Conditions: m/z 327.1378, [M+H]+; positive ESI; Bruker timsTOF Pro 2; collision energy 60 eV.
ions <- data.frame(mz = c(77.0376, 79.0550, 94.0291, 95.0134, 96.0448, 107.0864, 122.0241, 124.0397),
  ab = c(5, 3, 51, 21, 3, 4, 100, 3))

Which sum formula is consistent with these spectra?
C15H22N2O4S
Functional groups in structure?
amide; sulfonamide; furan
Give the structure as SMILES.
CS(=O)(=O)NCc1ccc(C(=O)NCC2(C3CC3)CCC2)o1
